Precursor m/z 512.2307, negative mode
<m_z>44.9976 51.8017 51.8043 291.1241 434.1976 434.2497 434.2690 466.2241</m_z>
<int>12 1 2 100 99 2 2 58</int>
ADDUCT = [M+HCOO]-
FORMULA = C28H29N5O2
FRAGMENTS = 466.2241 C28H28N5O2-; 434.1976 C27H24N5O-; 291.1241 C17H15N4O-
NAME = N-[2-(1H-INDOL-3-YL)ETHYL]-3-{6-METHOXY-3,4-DIMETHYL-1-PHENYL-1H-PYRAZOLO[3,4-B]PYRIDIN-5-YL}PROPANAMIDE
SMILES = COc1nc2c(c(C)nn2-c2ccccc2)c(C)c1CCC(=O)NCCc1c[nH]c2ccccc12
INSTRUMENT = Orbitrap ID-X
COLLISION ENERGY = NCE 20
